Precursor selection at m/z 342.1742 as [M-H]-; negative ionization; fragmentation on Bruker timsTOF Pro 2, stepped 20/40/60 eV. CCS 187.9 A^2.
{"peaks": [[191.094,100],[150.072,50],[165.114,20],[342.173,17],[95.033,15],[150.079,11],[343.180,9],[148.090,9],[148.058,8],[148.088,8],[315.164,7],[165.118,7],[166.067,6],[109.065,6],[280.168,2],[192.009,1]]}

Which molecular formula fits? C18H22FN5O
Elucidated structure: CCc1nc2n(n1)CC(NC(=O)NC1CC1c1cccc(F)c1)CC2
